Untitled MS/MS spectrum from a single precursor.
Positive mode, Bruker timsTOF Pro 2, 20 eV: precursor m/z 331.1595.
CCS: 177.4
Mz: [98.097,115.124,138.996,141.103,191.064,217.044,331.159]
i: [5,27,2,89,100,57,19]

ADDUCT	[M+H]+
NEUTRAL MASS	330.1514
PRECURSOR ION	C17H23N4OS+
FRAGMENTS	217.044 C11H9N2OS+, 191.064 C10H11N2S+, 141.103 C7H13N2O+, 115.124 C6H15N2+, 98.097 C6H12N+
FORMULA	C17H22N4OS
RDBE	9
GROUPS	tertiary amine, urea, benzene ring, piperidine, thiazole
SMILES	CN1CCC(NC(=O)Nc2nc(Cc3ccccc3)cs2)CC1
